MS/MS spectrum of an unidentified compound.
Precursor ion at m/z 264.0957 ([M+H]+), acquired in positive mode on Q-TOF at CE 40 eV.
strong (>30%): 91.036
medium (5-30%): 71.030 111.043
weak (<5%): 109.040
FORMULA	C10H12F3N3O2
SMILES	Cn1ccnc(NC(=O)C(C)(C)C(F)(F)F)c1=O
